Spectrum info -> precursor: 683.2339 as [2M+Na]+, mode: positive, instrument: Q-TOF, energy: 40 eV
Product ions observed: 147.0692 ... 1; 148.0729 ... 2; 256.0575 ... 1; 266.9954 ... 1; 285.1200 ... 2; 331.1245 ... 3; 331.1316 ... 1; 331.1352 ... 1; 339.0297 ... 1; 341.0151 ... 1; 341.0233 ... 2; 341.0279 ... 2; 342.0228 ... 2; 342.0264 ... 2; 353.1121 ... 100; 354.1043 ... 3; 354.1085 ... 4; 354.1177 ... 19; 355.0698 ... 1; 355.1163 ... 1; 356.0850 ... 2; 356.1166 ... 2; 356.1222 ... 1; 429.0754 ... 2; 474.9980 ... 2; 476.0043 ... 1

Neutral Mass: 330.1216
Formula: C17H18N2O5
Smiles: O=C1CC(Cc2ccc(C(=O)N3CCCC3C(=O)O)cc2)C(=O)N1
